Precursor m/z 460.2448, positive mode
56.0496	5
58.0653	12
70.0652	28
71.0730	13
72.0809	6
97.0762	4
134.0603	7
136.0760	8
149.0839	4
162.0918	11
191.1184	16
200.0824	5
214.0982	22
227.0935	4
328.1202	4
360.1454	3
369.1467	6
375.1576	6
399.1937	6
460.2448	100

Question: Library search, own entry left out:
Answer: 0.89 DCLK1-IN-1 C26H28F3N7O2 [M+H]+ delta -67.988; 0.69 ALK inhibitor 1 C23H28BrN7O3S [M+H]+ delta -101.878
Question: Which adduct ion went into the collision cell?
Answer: [M+H]+
Question: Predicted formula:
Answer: C25H29N7O2
Question: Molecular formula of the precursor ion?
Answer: C25H30N7O2+
Question: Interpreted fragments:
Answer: 191.1184 C11H15N2O+, 162.0918 C10H12NO+, 71.0730 C4H9N+, 70.0652 C4H8N+, 58.0653 C3H8N+
Question: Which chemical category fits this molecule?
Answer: Diazinanes / Piperazines
Question: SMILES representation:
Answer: COc1cc(N2CCN(C)CC2)ccc1Nc1ncc2c(n1)N(C)c1ccccc1C(=O)N2C
Question: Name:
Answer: ERK5-IN-1
Question: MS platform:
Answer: Orbitrap ID-X
Question: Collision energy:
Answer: NCE 20/60 merged
